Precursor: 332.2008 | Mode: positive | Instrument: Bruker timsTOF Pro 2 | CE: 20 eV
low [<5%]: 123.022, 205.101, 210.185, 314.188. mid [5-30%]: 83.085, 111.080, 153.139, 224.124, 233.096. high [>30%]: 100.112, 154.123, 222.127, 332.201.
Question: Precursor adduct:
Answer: [M+H]+
Question: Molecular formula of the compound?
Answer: C15H29N3O3S
Question: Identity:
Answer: 2-cyclopentyl-N-(2-{[(3-methylpiperidin-1-yl)sulfonyl]amino}ethyl)acetamide
Question: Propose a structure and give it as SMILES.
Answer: CC1CCCN(S(=O)(=O)NCCNC(=O)CC2CCCC2)C1
